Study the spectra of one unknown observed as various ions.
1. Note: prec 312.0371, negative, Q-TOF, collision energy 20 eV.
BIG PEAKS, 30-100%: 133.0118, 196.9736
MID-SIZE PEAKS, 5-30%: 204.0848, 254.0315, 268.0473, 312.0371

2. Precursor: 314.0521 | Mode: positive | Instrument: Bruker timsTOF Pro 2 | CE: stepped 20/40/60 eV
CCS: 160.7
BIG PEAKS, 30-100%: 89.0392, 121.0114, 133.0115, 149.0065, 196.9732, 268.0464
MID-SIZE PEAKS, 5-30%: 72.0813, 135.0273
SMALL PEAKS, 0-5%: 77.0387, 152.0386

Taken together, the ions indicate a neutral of 313.0444 from 312.0371 as [M-H]-, 313.0448 from 314.0521 as [M+H]+.
FORMULA: C13H15NO4S2
FRAGMENTS: from the [M-H]- precursor, 268.0473 C12H14NO2S2-, 254.0315 C11H12NO2S2-, 196.9736 C8H5O2S2-, 133.0118 C8H5S-
SMILES: c12ccccc1scc2S(=O)(=O)N(CCC)CC(=O)O
